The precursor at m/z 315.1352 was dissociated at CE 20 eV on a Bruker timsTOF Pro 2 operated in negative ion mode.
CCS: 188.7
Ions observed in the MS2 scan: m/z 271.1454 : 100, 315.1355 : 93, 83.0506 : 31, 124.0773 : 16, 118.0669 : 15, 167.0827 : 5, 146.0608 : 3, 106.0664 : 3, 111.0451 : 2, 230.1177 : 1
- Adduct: [M-H]-
- Candidate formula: C17H20N2O4
- Identify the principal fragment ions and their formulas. 271.1454 C16H19N2O2-, 167.0827 C8H11N2O2-, 146.0608 C9H8NO-, 124.0773 C7H10NO-, 118.0669 C8H8N-, 106.0664 C7H8N-
- Does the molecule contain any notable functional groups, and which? carboxylic acid; amide; benzene ring
- Structure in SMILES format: o1nc(C)c(C(C)C(=O)NCc2ccc(C(=O)O)c(C)c2)c1C
